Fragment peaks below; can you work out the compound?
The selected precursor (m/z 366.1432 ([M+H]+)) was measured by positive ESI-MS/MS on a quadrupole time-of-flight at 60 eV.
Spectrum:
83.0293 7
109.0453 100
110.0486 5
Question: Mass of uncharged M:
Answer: 365.1351
Question: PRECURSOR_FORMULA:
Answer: C18H19F3N3O2+
Question: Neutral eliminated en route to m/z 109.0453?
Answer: C11H13F2N3O2
Question: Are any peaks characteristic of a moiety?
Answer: 109.0453 = fluorobenzyl
Question: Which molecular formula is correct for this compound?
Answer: C18H18F3N3O2
Question: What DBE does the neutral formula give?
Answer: 10
Question: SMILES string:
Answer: Fc1ccc(NC(=O)CNC(=O)CN(C)Cc2ccccc2F)cc1F
